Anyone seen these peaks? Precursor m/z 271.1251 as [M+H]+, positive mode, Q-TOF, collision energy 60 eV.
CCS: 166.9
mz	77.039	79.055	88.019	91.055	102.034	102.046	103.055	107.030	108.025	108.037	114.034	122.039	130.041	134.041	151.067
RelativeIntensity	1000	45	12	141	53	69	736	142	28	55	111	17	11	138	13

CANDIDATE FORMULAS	C18H19Cl (+1.1 ppm), C10H23ClN2O2S (+3.5 ppm), C16H15FN2O (+3.6 ppm), C6H13F3N8O (+5.1 ppm), C11H24ClO3P (+9.9 ppm); 23 CHNOPSFCl formulas within 10 ppm
FORMULA	C16H15FN2O
DIAGNOSTIC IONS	91.055 = benzyl/tropylium
NAME	2-fluoro-5-({[(1S)-2-hydroxy-1-phenylethyl]amino}methyl)benzonitrile
SMILES	N#Cc1cc(CNC(CO)c2ccccc2)ccc1F
